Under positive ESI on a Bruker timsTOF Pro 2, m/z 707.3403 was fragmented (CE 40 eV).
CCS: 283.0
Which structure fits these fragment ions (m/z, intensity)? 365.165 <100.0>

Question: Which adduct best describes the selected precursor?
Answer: [2M+Na]+
Question: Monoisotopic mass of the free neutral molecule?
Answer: 342.1744
Question: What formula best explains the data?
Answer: C20H23FN2O2
Question: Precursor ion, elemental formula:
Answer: C40H46F2N4NaO4+
